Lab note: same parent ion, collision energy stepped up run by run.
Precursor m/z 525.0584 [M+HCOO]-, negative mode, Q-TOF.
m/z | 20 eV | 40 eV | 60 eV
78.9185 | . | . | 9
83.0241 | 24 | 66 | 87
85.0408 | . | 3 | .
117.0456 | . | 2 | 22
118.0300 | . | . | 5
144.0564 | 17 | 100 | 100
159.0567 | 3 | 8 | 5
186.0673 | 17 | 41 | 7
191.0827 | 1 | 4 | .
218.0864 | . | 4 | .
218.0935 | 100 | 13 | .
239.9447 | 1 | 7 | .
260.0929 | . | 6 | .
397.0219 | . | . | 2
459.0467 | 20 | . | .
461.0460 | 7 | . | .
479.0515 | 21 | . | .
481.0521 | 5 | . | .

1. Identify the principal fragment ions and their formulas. 479.0515 C20H18BrF2N4O3-, 459.0467 C20H17BrFN4O3-, 218.0935 C11H12N3O2-, 186.0673 C10H8N3O-, 83.0241 C3H3N2O-
2. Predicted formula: C20H19BrF2N4O3
3. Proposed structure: COc1ccccc1C(NC(=O)NC(c1ccc(Br)cc1)C(F)F)c1noc(C)n1
4. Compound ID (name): 1-[(1R)-1-(4-bromophenyl)-2,2-difluoroethyl]-3-[(2-methoxyphenyl)(5-methyl-1,2,4-oxadiazol-3-yl)methyl]urea
